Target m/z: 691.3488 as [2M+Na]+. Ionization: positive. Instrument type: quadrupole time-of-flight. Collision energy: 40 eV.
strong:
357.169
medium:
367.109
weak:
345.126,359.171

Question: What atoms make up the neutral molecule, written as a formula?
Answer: C20H22N4O
Question: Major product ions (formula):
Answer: 357.169 C20H22N4NaO+
